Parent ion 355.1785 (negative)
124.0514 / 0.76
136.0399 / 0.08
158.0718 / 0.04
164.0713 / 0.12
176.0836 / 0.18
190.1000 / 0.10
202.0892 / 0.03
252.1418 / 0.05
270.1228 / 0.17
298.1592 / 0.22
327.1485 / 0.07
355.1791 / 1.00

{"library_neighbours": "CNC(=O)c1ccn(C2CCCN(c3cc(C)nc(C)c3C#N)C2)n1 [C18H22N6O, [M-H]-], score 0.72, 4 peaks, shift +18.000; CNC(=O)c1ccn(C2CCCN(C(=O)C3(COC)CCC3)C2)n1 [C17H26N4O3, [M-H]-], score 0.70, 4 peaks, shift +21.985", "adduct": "[M-H]-", "formula": "C19H24N4O3", "precursor_ion": "C19H23N4O3-", "fragments": "270.1228 C15H16N3O2-, 190.1000 C10H12N3O-, 176.0836 C9H10N3O-, 164.0713 C9H10NO2-, 124.0514 C5H6N3O-", "smiles": "CCOc1ccccc1C(=O)N1CCCC(n2ccc(C(=O)NC)n2)C1", "instrument": "Bruker timsTOF Pro 2", "collision_energy": "20 eV", "ccs": "193.6"}
